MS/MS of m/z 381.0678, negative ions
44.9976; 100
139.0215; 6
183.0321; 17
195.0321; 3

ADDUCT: [M+HCOO]-
FORMULA: C16H17ClN2O2S
SMILES: N(CCc1ccc(C(C)=O)s1)C(=O)NCc1ccc(Cl)cc1
INSTRUMENT: Orbitrap ID-X
COLLISION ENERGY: NCE 20%
